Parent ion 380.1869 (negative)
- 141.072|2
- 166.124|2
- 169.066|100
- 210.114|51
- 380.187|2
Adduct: [M-H]-
Formula: C23H27NO4
Rdbe: 11
Smiles: O=C(O)CCC1CCCN(C(=O)CCOc2ccccc2-c2ccccc2)C1
Instrument: Bruker timsTOF Pro 2
Collision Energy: 20/40/60 eV combined
Ccs: 195.6
